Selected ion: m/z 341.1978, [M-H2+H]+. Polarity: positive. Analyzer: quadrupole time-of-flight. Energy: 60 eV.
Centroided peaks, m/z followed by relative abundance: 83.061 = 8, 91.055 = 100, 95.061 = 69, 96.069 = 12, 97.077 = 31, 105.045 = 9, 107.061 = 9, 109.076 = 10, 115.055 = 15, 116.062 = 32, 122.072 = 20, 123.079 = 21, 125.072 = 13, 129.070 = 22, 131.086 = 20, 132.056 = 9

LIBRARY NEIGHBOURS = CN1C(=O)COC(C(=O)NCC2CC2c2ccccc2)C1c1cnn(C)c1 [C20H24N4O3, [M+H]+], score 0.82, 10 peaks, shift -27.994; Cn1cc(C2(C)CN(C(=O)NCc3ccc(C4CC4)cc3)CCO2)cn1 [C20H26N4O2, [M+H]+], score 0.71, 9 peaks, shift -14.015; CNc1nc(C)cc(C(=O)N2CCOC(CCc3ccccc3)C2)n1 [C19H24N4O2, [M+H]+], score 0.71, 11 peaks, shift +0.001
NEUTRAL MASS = 342.2056
CANDIDATE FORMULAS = C19H26N4O2 (+1.7 ppm), C9H27FN10OS (-3.6 ppm), C16H30N4O2S (-8.1 ppm), C19H31FO2S (+9.6 ppm); 33 CHNOPSFCl formulas within 10 ppm
FORMULA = C19H26N4O2
DIAGNOSTIC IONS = 91.055 = benzyl/tropylium
SMILES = Cc1ccn(-c2ccccc2CNC(=O)NCCC2CCCCO2)n1
